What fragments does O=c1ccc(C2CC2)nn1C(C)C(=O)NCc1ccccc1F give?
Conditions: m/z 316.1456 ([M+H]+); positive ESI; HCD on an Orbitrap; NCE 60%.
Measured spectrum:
strong (>30%): 163.087 [C9H11N2O+]
medium (5-30%): 121.052 [C7H7NO+] 137.071 [C7H9N2O+] 93.057
weak (<5%): 92.049 120.044 [C7H6NO+] 94.065
